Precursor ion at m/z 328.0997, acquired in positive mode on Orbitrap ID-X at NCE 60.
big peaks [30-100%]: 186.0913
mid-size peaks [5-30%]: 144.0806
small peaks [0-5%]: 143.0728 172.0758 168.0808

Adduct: [M+H]+
Formula: C18H17NO3S
Smiles: Cc1noc(C)c1C(c1ccccc1)S(=O)(=O)c1ccccc1
